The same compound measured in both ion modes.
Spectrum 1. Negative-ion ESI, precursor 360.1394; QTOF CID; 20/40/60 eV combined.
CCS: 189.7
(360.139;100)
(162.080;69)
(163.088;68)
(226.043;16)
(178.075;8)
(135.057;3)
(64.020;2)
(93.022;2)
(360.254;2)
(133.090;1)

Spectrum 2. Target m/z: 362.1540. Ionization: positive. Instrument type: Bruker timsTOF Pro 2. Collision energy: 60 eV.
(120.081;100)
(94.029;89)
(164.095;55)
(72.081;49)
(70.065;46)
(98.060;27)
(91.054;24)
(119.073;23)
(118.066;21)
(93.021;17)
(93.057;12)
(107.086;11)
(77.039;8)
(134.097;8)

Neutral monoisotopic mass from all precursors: 361.1467 from 360.1394 as [M-H]-, 361.1467 from 362.1540 as [M+H]+.
Formula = C18H23N3O3S
Fragments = from the [M-H]- precursor, 163.088 C9H11N2O-; 162.080 C9H10N2O-; 135.057 C7H7N2O-
Smiles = c1cc(C(C)C)ccc1NS(=O)(=O)c1c[nH]c(C(=O)N2CCCC2)c1
